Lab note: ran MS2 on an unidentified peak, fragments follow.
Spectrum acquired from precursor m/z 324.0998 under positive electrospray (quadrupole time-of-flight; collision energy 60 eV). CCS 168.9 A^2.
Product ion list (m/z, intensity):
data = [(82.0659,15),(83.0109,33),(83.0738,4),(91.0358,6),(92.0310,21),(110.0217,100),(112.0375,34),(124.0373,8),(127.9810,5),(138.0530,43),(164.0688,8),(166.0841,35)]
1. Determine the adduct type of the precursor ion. [M+H]+
2. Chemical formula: C12H16F3N3O2S
3. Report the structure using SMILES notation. FC(F)(F)CN1CCC(N(C)C(=O)c2csc(=O)[nH]2)CC1
